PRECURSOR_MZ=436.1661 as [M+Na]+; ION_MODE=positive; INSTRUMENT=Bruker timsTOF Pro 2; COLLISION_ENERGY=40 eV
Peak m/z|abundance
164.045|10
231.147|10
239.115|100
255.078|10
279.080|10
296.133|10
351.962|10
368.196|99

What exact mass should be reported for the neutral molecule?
413.1773
Candidate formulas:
C12H25F2N9O3S (-0.1 ppm), C22H27N3O3S (-1.0 ppm), C23H20FN7 (+1.1 ppm), C22H24FN3O4 (+4.3 ppm), C17H25F2N7OS (-9.8 ppm); 115 CHNOPSFCl formulas within 10 ppm
Formula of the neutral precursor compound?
C22H27N3O3S
Annotate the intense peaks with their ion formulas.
255.078 C17H12NaO+, 239.115 C13H16N2NaO+
functional_groups:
amide; aniline nitrogen; sulfonamide; benzene ring
Elucidated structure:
CN(C)c1ccc(C2(C(=O)N3CCN(S(C)(=O)=O)c4ccccc4C3)CC2)cc1
